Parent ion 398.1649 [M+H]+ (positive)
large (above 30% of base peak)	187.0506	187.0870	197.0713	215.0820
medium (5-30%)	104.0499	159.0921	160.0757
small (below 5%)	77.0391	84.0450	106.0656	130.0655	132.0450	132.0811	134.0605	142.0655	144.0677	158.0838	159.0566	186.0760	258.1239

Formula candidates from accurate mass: C18H17F2N9 (+0.3 ppm), C20H23N5O2S (+1.0 ppm), C17H30ClFNO4P (-2.2 ppm), C21H24N3O3P (+5.3 ppm), C10H26F3N7O2S2 (+8.7 ppm); 109 CHNOPSFCl formulas within 10 ppm. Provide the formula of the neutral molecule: C20H23N5O2S. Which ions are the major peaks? 215.0820 C12H11N2O2+, 197.0713 C12H9N2O+, 187.0870 C11H11N2O+, 187.0506 C10H7N2O2+, 159.0921 C10H11N2+. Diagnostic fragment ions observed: 77.0391 = phenyl. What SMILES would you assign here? CCOc1cn(-c2ccccc2)nc1C(=O)N1CCN(c2nc(C)cs2)CC1. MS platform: Bruker timsTOF Pro 2. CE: 40 eV. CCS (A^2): 191.6.
